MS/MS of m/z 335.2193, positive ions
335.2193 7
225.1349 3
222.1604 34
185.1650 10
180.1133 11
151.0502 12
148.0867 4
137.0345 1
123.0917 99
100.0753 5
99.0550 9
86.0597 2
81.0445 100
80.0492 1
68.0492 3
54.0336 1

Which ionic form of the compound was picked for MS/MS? [M+H]+. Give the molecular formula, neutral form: C16H26N6O2. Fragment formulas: 222.1604 C12H20N3O+; 123.0917 C7H11N2+; 81.0445 C4H5N2+. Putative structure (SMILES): c1(C2CC(OC)CN2Cc2ccnn2C(C)C)n[nH]c(=O)n1CC. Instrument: Orbitrap ID-X. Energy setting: merged NCE 20/30/60.
